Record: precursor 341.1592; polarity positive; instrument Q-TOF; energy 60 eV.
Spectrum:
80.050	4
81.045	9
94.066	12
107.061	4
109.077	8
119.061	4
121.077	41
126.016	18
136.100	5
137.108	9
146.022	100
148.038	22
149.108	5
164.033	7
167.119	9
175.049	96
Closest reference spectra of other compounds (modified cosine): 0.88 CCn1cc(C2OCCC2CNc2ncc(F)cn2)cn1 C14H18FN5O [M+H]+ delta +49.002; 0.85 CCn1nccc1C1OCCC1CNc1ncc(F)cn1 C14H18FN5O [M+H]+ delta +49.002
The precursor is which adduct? [M+H]+
Which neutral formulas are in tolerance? C13H29ClN4S2 (-0.9 ppm), C16H19F3N4O (+2.4 ppm), C11H20N10OS (-6.8 ppm), C15H21FN4O4 (-8.1 ppm); 49 CHNOPSFCl formulas within 10 ppm
Assigned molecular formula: C16H19F3N4O
Structure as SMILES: CCn1nccc1C1OCCC1CNc1cc(C(F)(F)F)ccn1
